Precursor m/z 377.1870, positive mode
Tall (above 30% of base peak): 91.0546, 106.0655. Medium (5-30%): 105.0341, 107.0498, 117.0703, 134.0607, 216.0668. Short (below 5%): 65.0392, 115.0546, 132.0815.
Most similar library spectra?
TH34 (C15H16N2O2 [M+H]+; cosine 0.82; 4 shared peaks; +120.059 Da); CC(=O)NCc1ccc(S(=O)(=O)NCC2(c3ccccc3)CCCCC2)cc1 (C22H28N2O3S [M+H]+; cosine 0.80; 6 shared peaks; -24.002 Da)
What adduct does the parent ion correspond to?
[M+H]+
Based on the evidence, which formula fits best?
C23H24N2O3
Which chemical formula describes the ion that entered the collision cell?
C23H25N2O3+
Major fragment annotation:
216.0668 C12H10NO3+, 134.0607 C8H8NO+, 117.0703 C9H9+, 115.0546 C9H7+, 107.0498 C7H7O+, 106.0655 C7H8N+, 105.0341 C7H5O+, 91.0546 C7H7+
Write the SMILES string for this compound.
O=C(NCC1(c2ccccc2)CCC1)c1ccc(CN2C(=O)CCC2=O)cc1
Instrument:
Bruker timsTOF Pro 2
Which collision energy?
60 eV
Collision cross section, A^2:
198.8
